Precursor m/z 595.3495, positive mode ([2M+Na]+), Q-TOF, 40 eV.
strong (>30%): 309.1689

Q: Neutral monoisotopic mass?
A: 286.1794
Q: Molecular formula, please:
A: C16H22N4O
